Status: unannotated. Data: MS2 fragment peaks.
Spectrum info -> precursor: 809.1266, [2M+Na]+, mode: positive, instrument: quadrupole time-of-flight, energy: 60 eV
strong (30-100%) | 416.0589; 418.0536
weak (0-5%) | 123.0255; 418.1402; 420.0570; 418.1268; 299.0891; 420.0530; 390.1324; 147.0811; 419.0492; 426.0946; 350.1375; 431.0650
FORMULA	C21H13ClFN3O2
RDBE	16
GROUPS	amide; benzene ring; aryl fluoride; aryl chloride
SMILES	n1c(O)c(-c2cc(Cl)ccc2NC(=O)c2ccc(F)cc2)nc2ccccc12
